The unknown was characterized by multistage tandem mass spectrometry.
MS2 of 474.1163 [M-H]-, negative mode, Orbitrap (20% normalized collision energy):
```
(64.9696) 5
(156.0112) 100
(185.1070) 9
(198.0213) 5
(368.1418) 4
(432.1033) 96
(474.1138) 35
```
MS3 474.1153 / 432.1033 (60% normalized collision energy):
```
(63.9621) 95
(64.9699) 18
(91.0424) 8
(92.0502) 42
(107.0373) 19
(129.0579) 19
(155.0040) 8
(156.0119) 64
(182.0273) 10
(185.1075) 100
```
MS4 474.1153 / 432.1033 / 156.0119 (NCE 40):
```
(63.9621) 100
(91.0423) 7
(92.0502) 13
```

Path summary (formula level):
C22H24N3O5S2-, minus C2H2O gives C20H22N3O4S2-, minus C14H16N2O2S gives C6H6NO2S-
- Formula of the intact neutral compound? C22H25N3O5S2
- Proposed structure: CC(=O)Nc1ccc(S(=O)(=O)C2CS(=O)(=O)CC2NCCc2c[nH]c3ccccc23)cc1
